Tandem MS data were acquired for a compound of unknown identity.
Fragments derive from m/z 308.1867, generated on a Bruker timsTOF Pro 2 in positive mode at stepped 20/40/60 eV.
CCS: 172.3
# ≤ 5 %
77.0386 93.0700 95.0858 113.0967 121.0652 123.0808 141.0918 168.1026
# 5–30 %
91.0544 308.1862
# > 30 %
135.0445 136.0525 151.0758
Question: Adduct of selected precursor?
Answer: [M+H]+
Question: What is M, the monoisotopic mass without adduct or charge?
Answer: 307.1784
Question: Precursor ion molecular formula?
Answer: C17H26NO4+
Question: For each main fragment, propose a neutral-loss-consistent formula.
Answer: 168.1026 C9H14NO2+, 151.0758 C9H11O2+, 141.0918 C8H13O2+, 136.0525 C8H8O2+, 135.0445 C8H7O2+, 113.0967 C7H13O+, 91.0544 C7H7+
Question: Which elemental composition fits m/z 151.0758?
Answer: C9H11O2+
Question: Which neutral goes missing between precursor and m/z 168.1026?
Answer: C8H12O2
Question: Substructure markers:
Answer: 91.0544 = benzyl/tropylium
Question: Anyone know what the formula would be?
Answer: C17H25NO4
Question: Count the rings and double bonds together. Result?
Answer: 6
Question: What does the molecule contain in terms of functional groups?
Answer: amide, methoxy, benzene ring
Question: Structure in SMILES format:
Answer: CCC1OCCCC1C(=O)NCc1cccc(OC)c1OC
Question: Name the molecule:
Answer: N-[(2,3-dimethoxyphenyl)methyl]-2-ethyloxane-3-carboxamide
